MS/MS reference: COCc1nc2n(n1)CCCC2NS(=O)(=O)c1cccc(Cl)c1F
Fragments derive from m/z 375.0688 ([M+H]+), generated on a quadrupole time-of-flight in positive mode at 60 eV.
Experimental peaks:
83.0487;27.5 96.0560;10.2 97.0636;7.3 121.0511;7.5 128.9905;6.7 149.0825;38.8 150.0904;100.0 289.0762;7.5
